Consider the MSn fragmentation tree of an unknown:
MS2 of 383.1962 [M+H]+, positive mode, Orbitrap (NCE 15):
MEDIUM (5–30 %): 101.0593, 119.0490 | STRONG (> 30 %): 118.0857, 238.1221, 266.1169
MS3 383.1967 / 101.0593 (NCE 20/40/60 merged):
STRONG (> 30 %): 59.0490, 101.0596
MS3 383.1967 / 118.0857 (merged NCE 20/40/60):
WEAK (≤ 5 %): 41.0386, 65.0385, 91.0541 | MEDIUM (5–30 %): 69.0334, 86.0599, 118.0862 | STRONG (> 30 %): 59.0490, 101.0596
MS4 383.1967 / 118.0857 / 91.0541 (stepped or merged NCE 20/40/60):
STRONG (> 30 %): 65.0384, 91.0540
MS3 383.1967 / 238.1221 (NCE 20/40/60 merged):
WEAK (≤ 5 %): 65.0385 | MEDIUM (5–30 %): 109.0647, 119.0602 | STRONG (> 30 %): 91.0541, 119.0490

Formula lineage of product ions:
C22H27N2O4+, minus C17H18N2O2 gives C5H9O2+
C22H27N2O4+, minus C17H15NO2 gives C5H12NO2+
C22H27N2O4+, minus C6H11NO3 gives C16H16NO+
{"formula": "C22H26N2O4", "smiles": "COC(=O)CCCNC(=O)C(Cc1ccccc1)NC(=O)c1ccc(C)cc1"}
